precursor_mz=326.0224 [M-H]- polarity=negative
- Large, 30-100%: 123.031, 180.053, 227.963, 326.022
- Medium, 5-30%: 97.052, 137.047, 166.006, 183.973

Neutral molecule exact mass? 327.0290
Formulas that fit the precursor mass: C10H9F4N3O3S (-1.2 ppm), C12H11Cl2N5O2 (+2.1 ppm), C13H5F4N3O3 (+9.1 ppm); 88 CHNOPSFCl formulas within 10 ppm
Formula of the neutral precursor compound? C12H11Cl2N5O2
functional_groups: amide, benzene ring, aryl chloride
Q: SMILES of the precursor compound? Cc1nc(NC(=O)CNC(=O)c2ccc(Cl)cc2Cl)n[nH]1
What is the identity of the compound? 2-[(2,4-dichlorophenyl)formamido]-N-(5-methyl-1H-1,2,4-triazol-3-yl)acetamide
Instrument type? Bruker timsTOF Pro 2
Which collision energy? 20 eV
Collision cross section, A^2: 175.1
